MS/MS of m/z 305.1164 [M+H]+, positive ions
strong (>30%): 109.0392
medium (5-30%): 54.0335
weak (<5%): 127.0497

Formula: C15H17ClN4O
Annotate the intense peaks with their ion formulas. 109.0392 C5H5N2O+, 54.0335 C3H4N+
Substructures: amide, aniline nitrogen, benzene ring, piperazine, pyrazole, aryl chloride
Structure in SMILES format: Cn1nccc1C(=O)N1CCN(c2ccc(Cl)cc2)CC1
What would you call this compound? 1-(4-chlorophenyl)-4-[(1-methyl-1H-pyrazol-5-yl)carbonyl]piperazine
Instrument: Orbitrap ID-X
Which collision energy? NCE 60%
